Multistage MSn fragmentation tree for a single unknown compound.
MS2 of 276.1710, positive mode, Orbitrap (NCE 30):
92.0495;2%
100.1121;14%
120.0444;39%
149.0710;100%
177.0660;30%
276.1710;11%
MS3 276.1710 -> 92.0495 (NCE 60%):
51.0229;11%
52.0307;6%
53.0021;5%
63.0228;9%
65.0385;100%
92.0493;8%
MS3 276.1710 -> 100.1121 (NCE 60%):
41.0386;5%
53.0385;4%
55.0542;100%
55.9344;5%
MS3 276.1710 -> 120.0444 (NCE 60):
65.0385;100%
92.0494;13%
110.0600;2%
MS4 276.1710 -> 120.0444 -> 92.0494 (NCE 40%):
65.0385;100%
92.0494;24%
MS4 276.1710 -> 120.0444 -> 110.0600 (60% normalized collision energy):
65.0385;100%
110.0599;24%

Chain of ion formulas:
C15H22N3O2+ -(C9H16N2O2)-> C6H6N+
C15H22N3O2+ -(C9H8N2O2)-> C6H14N+
C15H22N3O2+ -(C8H16N2O)-> C7H6NO+ -(CO)-> C6H6N+
Q: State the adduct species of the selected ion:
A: [M+H]+
Q: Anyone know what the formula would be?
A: C15H21N3O2
Q: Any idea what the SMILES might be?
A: Cc1ncccc1C(=O)NCC(=O)NC1CCCCC1
